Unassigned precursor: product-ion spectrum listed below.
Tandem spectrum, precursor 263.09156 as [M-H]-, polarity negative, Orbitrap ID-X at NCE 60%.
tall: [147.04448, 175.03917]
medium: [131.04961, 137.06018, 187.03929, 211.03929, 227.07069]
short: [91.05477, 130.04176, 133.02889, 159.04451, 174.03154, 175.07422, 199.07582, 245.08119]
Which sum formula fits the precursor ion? C14H15O5-
Neutral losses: H4O2 (two waters) to 227.07069, C4H8O2 (C4H8O2) to 175.03917
Neutral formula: C14H16O5
Into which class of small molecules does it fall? Phenylpropanoids and polyketides > Coumarins and derivatives
Natural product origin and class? Shikimates and Phenylpropanoids > Coumarins > Simple coumarins
Record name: (+)-Peusedanol
Candidate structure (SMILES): CC(C)(O)C(O)Cc1cc2ccc(=O)oc2cc1O
